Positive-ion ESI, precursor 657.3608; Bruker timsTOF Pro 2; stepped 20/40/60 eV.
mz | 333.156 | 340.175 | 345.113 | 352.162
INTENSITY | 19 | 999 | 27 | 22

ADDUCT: [2M+Na]+
FORMULA: C16H23N5O2
